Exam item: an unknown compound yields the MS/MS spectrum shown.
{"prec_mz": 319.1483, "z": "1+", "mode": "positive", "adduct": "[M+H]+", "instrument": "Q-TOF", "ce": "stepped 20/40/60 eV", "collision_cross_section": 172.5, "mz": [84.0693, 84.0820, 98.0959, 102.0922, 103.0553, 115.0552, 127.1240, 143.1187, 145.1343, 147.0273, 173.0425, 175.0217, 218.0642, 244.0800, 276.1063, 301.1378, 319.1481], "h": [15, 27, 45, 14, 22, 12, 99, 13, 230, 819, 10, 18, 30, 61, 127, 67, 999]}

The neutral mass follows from [M+H]+ as 319.1483 - 1.0073 = 318.1410 Da.
Mass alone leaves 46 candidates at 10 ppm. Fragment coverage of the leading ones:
C11H21F3N2O5 +2.4 ppm, 97%
C17H22N2O2S +2.6 ppm, 100%
C14H20F2N2O4 +6.0 ppm, 99%
C10H19FN8OS +7.4 ppm, 99%
On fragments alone C17H22N2O2S and C14H20F2N2O4 are a draw. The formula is C17H22N2O2S (+2.6 ppm, RDBE 8).
Breaking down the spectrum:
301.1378 C17H21N2OS+, loss of water (H2O)
276.1063 C15H18NO2S+, loss of C2H5N
244.0800 C14H14NOS+, loss of C3H9NO
147.0273 C9H7S+, loss of C8H16N2O2
145.1343 C7H17N2O+, loss of C10H6OS
127.1240 C7H15N2+, loss of C10H8O2S
98.0959 C6H12N+, loss of C11H11NO2S
Fragment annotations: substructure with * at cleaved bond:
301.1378 *C(C)CN1CCN(C(=O)Cc2csc3ccccc23)CC1
244.0800 *CCN(CC*)C(=O)Cc1csc2ccccc12
147.0273 *Cc1csc2ccccc12
145.1343 *N1CCN(CC(C)O)CC1
Identification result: 2-(1-benzothiophen-3-yl)-1-[4-(2-hydroxypropyl)piperazin-1-yl]ethan-1-one (C17H22N2O2S) with SMILES CC(O)CN1CCN(C(=O)Cc2csc3ccccc23)CC1.
